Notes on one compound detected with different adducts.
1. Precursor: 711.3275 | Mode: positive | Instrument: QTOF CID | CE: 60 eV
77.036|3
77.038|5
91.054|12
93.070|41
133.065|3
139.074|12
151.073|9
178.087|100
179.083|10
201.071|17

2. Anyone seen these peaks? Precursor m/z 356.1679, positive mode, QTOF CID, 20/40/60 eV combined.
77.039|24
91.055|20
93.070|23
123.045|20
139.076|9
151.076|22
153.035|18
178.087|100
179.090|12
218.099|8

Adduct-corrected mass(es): 355.1601 from 711.3275 as [2M+H]+, 355.1606 from 356.1679 as [M+H]+.
1. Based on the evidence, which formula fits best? C18H23F2NO4
2. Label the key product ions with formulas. from the [M+H]+ precursor, 153.035 C8H6FO2+, 123.045 C7H7O2+, 93.070 C7H9+, 91.055 C7H7+, 77.039 C6H5+
3. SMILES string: CCOc1cccc(CNC(=O)C2CC23CCOCC3)c1OC(F)F
